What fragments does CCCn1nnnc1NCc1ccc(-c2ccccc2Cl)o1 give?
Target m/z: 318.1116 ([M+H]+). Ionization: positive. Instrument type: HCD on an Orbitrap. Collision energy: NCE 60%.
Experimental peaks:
127.0540: 5.3 C10H7+ | 128.0618: 60.2 C10H8+ | 138.9943: 10.0 | 145.0646: 15.0 C10H9O+ | 155.0601: 17.6 | 163.0311: 8.8 C10H8Cl+ | 191.0258: 100.0 C11H8ClO+
